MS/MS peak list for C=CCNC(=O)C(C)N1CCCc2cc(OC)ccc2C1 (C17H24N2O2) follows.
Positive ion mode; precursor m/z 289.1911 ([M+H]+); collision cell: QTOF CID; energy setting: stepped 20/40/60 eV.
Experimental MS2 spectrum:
289.192 47 C17H25N2O2+
218.155 3
204.139 59 C13H18NO+
161.097 86 C11H13O+
155.118 3 C8H15N2O+
146.075 6 C10H10O+
141.103 3 C7H13N2O+
135.081 100 C9H11O+
131.050 3 C9H7O+
121.065 3 C8H9O+
120.058 3 C8H8O+
105.070 15 C8H9+
103.055 7 C8H7+
91.055 16 C7H7+
79.055 6 C6H7+
77.039 6 C6H5+
